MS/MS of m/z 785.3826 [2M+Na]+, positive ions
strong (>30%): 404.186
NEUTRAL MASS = 381.1965
FORMULA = C21H24FN5O
PRECURSOR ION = C42H48F2N10NaO2+
INSTRUMENT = Bruker timsTOF Pro 2
COLLISION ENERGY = 20 eV
CCS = 289.3
